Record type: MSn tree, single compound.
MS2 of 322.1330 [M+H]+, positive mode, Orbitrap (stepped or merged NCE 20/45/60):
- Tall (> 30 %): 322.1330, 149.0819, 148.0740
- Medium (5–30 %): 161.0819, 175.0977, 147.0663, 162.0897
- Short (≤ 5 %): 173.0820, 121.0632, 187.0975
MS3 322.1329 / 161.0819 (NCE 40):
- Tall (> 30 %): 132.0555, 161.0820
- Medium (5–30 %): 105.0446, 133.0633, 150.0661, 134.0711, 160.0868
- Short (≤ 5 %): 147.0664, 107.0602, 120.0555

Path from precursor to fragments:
C14H20N5O2S+, minus C6H11NO2S gives C8H9N4+
Based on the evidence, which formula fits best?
C14H19N5O2S
Canonical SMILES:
Cn1ccc2c(N3CCN(S(=O)(=O)C4CC4)CC3)ncnc21
